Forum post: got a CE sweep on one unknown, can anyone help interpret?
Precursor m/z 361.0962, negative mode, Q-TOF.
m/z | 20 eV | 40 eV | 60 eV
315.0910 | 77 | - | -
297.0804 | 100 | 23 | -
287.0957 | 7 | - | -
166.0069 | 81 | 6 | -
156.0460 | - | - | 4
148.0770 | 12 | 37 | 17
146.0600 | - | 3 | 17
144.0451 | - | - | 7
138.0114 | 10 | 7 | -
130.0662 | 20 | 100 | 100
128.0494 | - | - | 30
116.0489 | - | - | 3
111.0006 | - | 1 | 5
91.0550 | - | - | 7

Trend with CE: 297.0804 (C17H14ClN2O-) dominant early, 130.0662 (C9H8N-) dominant late.
Adduct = [M+HCOO]-
Fragments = 315.0910 C17H16ClN2O2-; 297.0804 C17H14ClN2O-; 166.0069 C8H5ClNO-; 148.0770 C9H10NO-; 146.0600 C9H8NO-; 130.0662 C9H8N-; 128.0494 C9H6N-
Formula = C17H17ClN2O2
Smiles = C1(NC(=O)NCc2cccc(Cl)c2)c2ccccc2CC1O
